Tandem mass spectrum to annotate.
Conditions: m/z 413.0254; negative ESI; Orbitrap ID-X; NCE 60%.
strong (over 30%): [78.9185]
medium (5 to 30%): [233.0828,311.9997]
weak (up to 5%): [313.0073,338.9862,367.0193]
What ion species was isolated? [M+HCOO]-
Neutral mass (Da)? 368.0273
Formula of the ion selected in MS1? C18H14BrN4O3-
What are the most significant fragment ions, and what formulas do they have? 367.0193 C17H12BrN4O-, 233.0828 C14H9N4-, 78.9185 Br-
What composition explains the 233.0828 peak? C14H9N4-
Which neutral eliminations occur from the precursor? CH2O2 (formic acid from the adduct) to 367.0193
Notable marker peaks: 78.9185 = bromide
Top-ranked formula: C17H13BrN4O
Number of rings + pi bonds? 13
Give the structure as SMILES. C=CC(=O)Nc1ccc2ncnc(Nc3cccc(Br)c3)c2c1
Reported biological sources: Homo sapiens
